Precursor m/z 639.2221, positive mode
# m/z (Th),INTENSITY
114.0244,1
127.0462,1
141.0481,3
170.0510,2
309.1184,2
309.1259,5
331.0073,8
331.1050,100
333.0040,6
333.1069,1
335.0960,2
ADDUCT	[2M+Na]+
FORMULA	C18H16N2O3
INSTRUMENT	Bruker timsTOF Pro 2
COLLISION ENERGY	stepped 20/40/60 eV
CCS	284.5
